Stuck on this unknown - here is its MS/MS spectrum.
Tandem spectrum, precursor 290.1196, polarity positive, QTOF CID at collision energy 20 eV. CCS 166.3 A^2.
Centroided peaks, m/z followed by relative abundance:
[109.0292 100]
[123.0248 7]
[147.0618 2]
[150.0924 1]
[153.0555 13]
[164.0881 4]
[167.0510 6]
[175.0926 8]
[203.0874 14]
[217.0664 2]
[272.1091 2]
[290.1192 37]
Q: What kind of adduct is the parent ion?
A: [M+H]+
Q: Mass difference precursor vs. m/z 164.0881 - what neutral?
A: C6H6O3
Q: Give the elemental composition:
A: C16H16FNO3
Q: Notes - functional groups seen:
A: amide, benzene ring, morpholine, furan, aryl fluoride
Q: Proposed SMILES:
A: Cc1occc1C(=O)N1CCOC(c2ccc(F)cc2)C1
